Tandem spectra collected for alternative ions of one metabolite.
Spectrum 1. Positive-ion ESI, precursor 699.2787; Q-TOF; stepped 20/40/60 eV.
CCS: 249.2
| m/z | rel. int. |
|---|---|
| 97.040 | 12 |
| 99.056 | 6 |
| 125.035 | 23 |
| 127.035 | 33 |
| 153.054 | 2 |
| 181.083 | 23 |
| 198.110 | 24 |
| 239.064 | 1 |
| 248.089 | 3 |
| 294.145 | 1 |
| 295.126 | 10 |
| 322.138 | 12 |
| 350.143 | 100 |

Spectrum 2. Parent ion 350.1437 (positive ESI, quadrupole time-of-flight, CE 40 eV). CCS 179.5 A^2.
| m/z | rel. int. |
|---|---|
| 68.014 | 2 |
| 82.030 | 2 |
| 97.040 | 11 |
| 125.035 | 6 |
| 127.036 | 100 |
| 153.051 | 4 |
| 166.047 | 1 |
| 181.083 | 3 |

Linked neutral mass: 349.1357 from 699.2787 as [2M+H]+, 349.1364 from 350.1437 as [M+H]+
Which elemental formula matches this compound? C16H17F2N5O2
What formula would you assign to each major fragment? from the [2M+H]+ precursor, 350.143 C16H18F2N5O2+; 181.083 C11H11F2+; 127.035 C7H5F2+
Annotation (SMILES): O=C(NCC1(c2c(F)cccc2F)CCC1)c1cn(CC(N)=O)nn1
